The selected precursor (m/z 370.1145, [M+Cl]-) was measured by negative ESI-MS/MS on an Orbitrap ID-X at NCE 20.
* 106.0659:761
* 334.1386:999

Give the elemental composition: C14H20F3N3O3. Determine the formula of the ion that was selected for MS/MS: C14H20ClF3N3O3-. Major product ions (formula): 334.1386 C14H19F3N3O3-; 106.0659 C7H8N-. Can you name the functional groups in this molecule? amide; tertiary amine; morpholine; trifluoromethyl. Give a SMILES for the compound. C(F)(F)(F)c1onc(C)c1C(=O)NCC(C)(C)N1CCOCC1.
